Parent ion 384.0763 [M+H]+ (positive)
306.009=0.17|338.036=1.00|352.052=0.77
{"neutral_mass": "383.0691", "formula": "C18H19Cl2NO4", "fragments": "306.009 C15H10Cl2NO2+", "name": "felodipine", "smiles": "C1(C)=C(C(=O)OC)C(c2cccc(Cl)c2Cl)C(C(=O)OCC)=C(C)N1", "instrument": "Orbitrap ID-X", "collision_energy": "NCE 20%"}
